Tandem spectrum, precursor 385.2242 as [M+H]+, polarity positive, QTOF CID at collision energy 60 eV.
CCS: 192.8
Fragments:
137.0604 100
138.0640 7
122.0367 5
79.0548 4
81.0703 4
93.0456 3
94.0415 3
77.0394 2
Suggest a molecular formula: C21H28N4O3. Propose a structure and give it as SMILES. CCc1cc(C)c(C(=O)N2CCCC(N(Cc3cncnc3)C(C)=O)CC2)o1.
